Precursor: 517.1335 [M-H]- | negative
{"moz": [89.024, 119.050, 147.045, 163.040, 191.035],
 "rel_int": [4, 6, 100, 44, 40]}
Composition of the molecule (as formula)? C25H26O12. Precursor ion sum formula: C25H25O12-. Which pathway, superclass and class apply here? Terpenoids / Monoterpenoids. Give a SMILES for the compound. O=C(C=Cc1ccc(O)cc1)OCC1=CC2OC(=O)C3=COC(OC4OC(CO)C(O)C(O)C4O)C1C32. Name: 10-O-Coumaroyl-10-O-deacetylasperuloside. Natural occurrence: Daphniphyllum himalense, Daphniphyllum himalaense and others. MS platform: Orbitrap ID-X. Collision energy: 30% (normalized).
